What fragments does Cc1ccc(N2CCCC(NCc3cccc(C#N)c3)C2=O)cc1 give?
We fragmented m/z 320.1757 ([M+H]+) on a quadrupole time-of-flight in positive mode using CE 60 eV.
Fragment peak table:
dominant [> 30 %]: 116.0502 | intermediate [5–30 %]: 89.0393; 160.1129; 91.0550; 118.0660; 144.0816; 130.0657; 158.0974 | minor [≤ 5 %]: 172.1131; 145.0890; 120.0815; 132.0812
